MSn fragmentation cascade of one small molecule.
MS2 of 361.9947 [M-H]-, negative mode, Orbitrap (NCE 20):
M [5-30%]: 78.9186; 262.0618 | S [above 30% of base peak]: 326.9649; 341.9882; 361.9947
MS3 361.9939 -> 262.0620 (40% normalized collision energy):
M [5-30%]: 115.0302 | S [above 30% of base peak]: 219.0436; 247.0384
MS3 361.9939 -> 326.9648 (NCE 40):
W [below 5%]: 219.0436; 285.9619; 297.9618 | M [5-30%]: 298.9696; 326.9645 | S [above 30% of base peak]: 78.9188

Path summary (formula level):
C15H10BrFN3O2- -(BrFH2)-> C15H8N3O2-
C15H10BrFN3O2- -(CH4F)-> C14H6BrN3O2-
Question: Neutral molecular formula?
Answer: C15H11BrFN3O2
Question: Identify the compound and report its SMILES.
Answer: COc1cc2c(Nc3ccc(Br)cc3F)ncnc2cc1O
